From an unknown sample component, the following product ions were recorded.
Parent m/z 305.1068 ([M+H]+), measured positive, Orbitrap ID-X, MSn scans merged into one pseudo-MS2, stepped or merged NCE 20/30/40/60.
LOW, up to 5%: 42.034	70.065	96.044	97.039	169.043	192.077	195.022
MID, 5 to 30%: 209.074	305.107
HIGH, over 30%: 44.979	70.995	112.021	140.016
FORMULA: C14H16N4O2S
GROUPS: amide; pyrrolidine; thiazole
SMILES: s1c(C)nc(C)c1C(=O)N1CCC(Oc2cnccn2)C1
